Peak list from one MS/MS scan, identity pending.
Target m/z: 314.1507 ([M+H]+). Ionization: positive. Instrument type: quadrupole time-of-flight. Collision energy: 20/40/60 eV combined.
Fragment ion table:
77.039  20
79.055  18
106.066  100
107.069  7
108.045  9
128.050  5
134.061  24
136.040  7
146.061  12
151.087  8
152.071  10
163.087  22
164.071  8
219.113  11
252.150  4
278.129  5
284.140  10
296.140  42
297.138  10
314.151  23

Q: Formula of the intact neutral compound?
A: C17H19N3O3
Q: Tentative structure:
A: Cc1cnc(C(=O)NC2CCOC2c2ccc(=O)[nH]c2)cc1C
